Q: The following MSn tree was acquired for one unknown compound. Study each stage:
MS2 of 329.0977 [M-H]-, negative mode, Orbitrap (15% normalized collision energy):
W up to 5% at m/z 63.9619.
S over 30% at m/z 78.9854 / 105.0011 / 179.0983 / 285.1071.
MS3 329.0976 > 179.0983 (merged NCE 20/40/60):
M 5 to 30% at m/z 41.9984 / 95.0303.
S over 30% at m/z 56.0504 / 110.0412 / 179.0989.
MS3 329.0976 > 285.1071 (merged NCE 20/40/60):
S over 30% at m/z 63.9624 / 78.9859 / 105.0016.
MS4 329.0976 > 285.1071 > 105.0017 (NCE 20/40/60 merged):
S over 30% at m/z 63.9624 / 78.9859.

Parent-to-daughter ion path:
C14H18FN2O4S- -(C4H6O4S)-> C10H12FN2-
C14H18FN2O4S- -(CO2)-> C13H18FN2O2S- -(C10H13FN2)-> C3H5O2S-
1. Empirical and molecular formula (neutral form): C14H19FN2O4S
2. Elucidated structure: O=C(O)CS(=O)(=O)CCN1CCN(c2ccc(F)cc2)CC1
